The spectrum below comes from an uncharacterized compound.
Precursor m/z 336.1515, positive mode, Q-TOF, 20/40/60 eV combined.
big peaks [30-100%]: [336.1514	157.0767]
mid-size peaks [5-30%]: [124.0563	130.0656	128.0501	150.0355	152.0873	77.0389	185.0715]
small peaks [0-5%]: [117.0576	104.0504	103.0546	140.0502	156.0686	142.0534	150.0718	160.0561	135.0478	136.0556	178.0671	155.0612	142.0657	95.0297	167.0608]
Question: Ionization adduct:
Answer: [M+H]+
Question: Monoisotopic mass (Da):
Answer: 335.1434
Question: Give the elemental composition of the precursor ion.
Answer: C20H19FN3O+
Question: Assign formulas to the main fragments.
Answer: 150.0355 C8H5FNO+; 130.0656 C9H8N+; 124.0563 C7H7FN+
Question: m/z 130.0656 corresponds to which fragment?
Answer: C9H8N+
Question: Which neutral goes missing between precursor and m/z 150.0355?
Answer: C12H14N2
Question: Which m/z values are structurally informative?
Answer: 77.0389 = phenyl
Question: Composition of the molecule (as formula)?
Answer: C20H18FN3O
Question: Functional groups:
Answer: amide; benzene ring; pyrazole; aryl fluoride
Question: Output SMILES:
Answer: O=C(Cc1cnn(-c2ccccc2)c1)N1CCCc2ccc(F)cc21
